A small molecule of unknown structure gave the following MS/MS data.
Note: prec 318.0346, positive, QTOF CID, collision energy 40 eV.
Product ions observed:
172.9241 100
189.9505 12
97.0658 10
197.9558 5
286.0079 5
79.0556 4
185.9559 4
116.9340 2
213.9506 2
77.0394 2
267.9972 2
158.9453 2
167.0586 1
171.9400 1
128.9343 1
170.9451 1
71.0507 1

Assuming [M+H]+, what neutral mass results? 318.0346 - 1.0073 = 317.0273 Da.
The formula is C12H16BrNO4 (+3.3 ppm, RDBE 5).
Fragment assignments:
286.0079 C11H13BrNO3+, loss of methanol (CH4O)
197.9558 C7H5BrNO+, loss of C5H12O3
189.9505 C5H5BrNO2+, loss of C7H12O2
185.9559 C6H5BrNO+, loss of C6H12O3
172.9241 C5H2BrO2+, loss of C7H15NO2
97.0658 C6H9O+, loss of C6H8BrNO3
79.0556 C6H7+, loss of C6H10BrNO4
Assigned: 3-bromo-N-[2-methoxy-1-(oxolan-2-yl)ethyl]furan-2-carboxamide / C12H16BrNO4 / COCC(NC(=O)c1occc1Br)C1CCCO1
